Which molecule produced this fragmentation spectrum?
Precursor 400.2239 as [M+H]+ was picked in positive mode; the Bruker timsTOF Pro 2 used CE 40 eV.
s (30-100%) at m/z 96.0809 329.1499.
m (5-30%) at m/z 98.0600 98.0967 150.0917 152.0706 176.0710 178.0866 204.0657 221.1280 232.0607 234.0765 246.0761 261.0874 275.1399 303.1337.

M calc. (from [M+H]+): 400.2239 - 1.0073 = 399.2166 Da
Tolerance 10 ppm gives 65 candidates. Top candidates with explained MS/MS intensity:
C15H29N9O2S +0.3 ppm, 100%
C22H29N3O4 +2.0 ppm, 100%
C17H30ClN7O2 +4.2 ppm, 100%
Result: C22H29N3O4 (+2.0 ppm, RDBE 10). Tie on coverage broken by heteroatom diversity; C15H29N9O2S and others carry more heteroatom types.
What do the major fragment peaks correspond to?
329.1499 C18H21N2O4+, loss of pyrrolidine (C4H9N)
261.0874 C13H13N2O4+, loss of C9H17N
234.0765 C12H12NO4+, loss of C10H18N2
232.0607 C12H10NO4+, loss of C10H20N2
221.1280 C12H17N2O2+, loss of C10H13NO2
178.0866 C10H12NO2+, loss of C12H18N2O2
96.0809 C6H10N+, loss of C16H20N2O4
Substructures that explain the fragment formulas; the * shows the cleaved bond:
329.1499 *C(=O)c1ccc(OC)c(NC(=O)C2CC(=O)N(C3CCCC3)C2)c1
261.0874 *C(=O)c1ccc(OC)c(NC(=O)C2CC(=O)N(*)C2)c1
221.1280 *Nc1cc(C(=O)N2CCCC2)ccc1OC
178.0866 *C(=O)C1CC(=O)N(C2CCCC2)C1
Taken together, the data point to COc1ccc(C(=O)N2CCCC2)cc1NC(=O)C1CC(=O)N(C2CCCC2)C1 (C22H29N3O4).
